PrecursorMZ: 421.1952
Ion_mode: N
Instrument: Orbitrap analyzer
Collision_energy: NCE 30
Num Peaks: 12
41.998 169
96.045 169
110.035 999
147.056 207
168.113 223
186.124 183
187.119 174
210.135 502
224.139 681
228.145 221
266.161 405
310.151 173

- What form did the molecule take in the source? [M-H]-
- What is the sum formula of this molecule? C17H26N8O5
- Any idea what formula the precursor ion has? C17H25N8O5-
- Fragment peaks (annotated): 310.151 C13H20N5O4-, 266.161 C12H20N5O2-, 228.145 C9H18N5O2-, 224.139 C11H18N3O2-, 186.124 C8H16N3O2-, 168.113 C8H14N3O-, 147.056 C8H7N2O-, 110.035 C4H4N3O-
- Compound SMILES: CN(CCC(N)CC(=O)NC1C=CC(n2ccc(N)nc2=O)OC1C(=O)O)C(=N)N
- Record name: Blasticidin S
- Occurs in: Streptomyces griseochromogenes, Streptomyces morookaense, among others
